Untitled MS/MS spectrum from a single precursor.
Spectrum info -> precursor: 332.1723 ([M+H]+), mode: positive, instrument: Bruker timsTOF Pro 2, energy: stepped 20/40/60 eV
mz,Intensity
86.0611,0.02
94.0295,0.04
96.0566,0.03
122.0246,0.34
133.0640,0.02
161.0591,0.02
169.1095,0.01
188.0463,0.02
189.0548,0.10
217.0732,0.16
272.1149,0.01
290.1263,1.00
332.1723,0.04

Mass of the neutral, [M+H]+ basis: 332.1723 - 1.0073 = 331.1650 Da
A 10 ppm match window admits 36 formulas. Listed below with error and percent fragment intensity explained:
C13H22FN5O4 -1.7 ppm, 93%
C16H21N5O3 +1.8 ppm, 100%
C13H25ClF3N3O +3.6 ppm, 95%
C11H22ClN9O +4.3 ppm, 100%
Rather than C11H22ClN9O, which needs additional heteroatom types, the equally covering C16H21N5O3 is selected (+1.8 ppm, RDBE 9).
Identify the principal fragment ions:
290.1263 C13H16N5O3+, loss of propene (C3H6)
217.0732 C10H9N4O2+, loss of C6H13NO
122.0246 C6H4NO2+, loss of C10H18N4O
94.0295 C5H4NO+, loss of C11H18N4O2
Fragment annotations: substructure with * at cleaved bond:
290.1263 *Oc1ccc(C(=O)Nc2cnn(CC(=O)N(C)C)c2)cn1
217.0732 *Cn1cc(NC(=O)c2ccc(O*)nc2)cn1
122.0246 *Oc1ccc(C(*)=O)cn1
94.0295 *Oc1ccc(*)cn1
Formula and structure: C16H21N5O3; CC(C)Oc1ccc(C(=O)Nc2cnn(CC(=O)N(C)C)c2)cn1
